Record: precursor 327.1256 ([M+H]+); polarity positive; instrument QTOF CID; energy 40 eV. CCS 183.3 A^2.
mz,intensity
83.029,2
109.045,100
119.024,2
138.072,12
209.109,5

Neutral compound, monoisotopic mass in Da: 326.1179. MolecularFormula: C17H15FN4O2. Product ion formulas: 209.109 C11H14FN2O+; 138.072 C8H9FN+; 109.045 C7H6F+. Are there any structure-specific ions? 109.045 = fluorobenzyl. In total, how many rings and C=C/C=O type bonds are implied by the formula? 12. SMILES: N#Cc1c[nH]c(C(=O)NC2CCN(Cc3ccc(F)cc3)C2=O)c1.
